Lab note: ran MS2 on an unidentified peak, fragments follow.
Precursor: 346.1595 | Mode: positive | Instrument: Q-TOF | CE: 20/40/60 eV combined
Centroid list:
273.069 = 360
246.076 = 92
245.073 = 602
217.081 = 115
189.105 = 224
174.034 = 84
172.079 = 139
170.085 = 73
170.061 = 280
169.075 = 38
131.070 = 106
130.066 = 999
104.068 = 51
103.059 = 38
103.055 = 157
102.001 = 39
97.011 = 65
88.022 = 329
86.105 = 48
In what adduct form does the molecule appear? [M+H]+
Formula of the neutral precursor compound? C18H23N3O2S
Q: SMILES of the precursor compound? CCC(C)NC(=O)C1CSCN1C(=O)Cc1c[nH]c2ccccc12
